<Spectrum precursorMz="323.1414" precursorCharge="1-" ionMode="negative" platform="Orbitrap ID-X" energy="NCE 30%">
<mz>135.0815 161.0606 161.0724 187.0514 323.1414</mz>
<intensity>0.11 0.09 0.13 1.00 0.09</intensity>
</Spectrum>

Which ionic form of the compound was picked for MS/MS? [M-H]-. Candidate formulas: C17H25O4P (-1.1 ppm), C17H17FN6 (-3.7 ppm), C19H20N2O3 (+4.0 ppm), C17H22F2N2S (+4.6 ppm); 21 CHNOPSFCl formulas within 5 ppm. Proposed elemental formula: C19H20N2O3. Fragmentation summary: 187.0514 C10H7N2O2-; 161.0724 C9H9N2O-; 135.0815 C9H11O-. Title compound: 2-(3-methoxy-4-methylphenyl)-N-(1-oxo-1,2,3,4-tetrahydroisoquinolin-5-yl)acetamide. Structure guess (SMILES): COc1cc(CC(=O)Nc2cccc3c2CCNC3=O)ccc1C.
